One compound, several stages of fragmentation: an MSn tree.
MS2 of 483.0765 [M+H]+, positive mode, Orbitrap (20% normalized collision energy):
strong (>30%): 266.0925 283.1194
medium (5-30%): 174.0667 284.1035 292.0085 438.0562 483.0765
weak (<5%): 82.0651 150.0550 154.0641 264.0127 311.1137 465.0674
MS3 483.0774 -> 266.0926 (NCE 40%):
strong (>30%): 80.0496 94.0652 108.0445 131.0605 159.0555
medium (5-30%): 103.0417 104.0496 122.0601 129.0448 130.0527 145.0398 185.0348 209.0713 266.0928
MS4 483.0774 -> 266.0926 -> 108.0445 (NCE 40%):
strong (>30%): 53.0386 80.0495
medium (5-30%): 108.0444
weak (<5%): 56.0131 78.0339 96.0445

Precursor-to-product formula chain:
C21H20BrN6O3+ -(C6H8BrN3O)-> C15H12N3O2+ -(C9H6N2O)-> C6H6NO+
- What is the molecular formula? C21H19BrN6O3
- Give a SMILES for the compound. C12CC(C(=O)Nc3cccc(Br)n3)N(C(=O)Cn3nc(C(N)=O)c4ccccc43)C1C2
- Compound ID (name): Complement factor D-IN-1
